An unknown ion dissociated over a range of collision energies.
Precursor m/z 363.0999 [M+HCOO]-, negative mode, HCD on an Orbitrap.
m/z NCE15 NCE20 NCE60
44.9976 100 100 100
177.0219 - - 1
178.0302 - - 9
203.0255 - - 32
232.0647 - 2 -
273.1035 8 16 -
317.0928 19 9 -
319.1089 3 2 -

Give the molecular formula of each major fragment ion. 317.0928 C16H14FN2O4-, 273.1035 C15H14FN2O2-, 44.9976 CHO2-
Elemental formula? C16H15FN2O4
Chemical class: Quinolines and derivatives / Quinoline carboxylic acids
Top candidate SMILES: CC1COc2c(C3(N)CC3)c(F)cc3c(=O)c(C(=O)O)cn1c23
Title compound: Pazufloxacin
